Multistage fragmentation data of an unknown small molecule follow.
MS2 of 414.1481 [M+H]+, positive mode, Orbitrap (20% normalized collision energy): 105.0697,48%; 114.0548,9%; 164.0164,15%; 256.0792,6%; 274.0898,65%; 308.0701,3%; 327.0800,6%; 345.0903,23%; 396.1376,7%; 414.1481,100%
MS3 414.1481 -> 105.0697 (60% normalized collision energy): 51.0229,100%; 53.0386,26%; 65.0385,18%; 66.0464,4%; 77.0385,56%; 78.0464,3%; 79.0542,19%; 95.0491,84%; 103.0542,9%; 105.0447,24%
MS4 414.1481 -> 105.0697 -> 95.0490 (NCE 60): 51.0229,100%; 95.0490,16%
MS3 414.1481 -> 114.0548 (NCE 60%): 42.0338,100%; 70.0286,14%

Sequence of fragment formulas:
C21H24N3O4S+ -(C13H15N3O4S)-> C8H9+
C21H24N3O4S+ -(C16H16N2O2S)-> C5H8NO2+
Q: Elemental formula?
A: C21H23N3O4S
Q: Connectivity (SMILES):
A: Cc1cccc(CN2N=C(C(=O)N3CCOCC3)S(=O)(=O)c3ccc(C)cc32)c1
